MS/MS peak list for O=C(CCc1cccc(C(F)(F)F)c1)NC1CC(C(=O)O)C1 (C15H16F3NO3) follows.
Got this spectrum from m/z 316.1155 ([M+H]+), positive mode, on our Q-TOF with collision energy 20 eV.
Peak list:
98.0605 17 C5H8NO+
114.0553 15 C5H8NO2+
159.0448 13
173.0580 9 C9H8F3+
198.0735 7
228.1024 7 C14H14NO2+
256.0980 42 C15H14NO3+
276.1039 65 C15H15FNO3+
296.1099 28 C15H16F2NO3+
316.1162 100 C15H17F3NO3+
Ion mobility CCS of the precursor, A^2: 173.5
